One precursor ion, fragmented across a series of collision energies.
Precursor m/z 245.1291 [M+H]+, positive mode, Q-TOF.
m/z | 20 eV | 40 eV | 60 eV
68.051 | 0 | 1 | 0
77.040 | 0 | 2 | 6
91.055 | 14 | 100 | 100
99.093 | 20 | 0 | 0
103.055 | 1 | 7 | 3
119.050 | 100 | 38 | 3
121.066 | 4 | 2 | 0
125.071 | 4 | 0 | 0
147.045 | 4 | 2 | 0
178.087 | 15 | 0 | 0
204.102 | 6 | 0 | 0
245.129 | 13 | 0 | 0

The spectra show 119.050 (C8H7O+) as the strongest signal at low energy, with 91.055 (C7H7+) taking its place at high energy.
FRAGMENTS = 178.087 C10H12NO2+; 119.050 C8H7O+; 99.093 C5H11N2+; 91.055 C7H7+
FORMULA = C14H16N2O2
SMILES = CC(CC#N)N(C)C(=O)C1Cc2ccccc2O1
NAME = N-(1-cyanopropan-2-yl)-N-methyl-2,3-dihydro-1-benzofuran-2-carboxamide
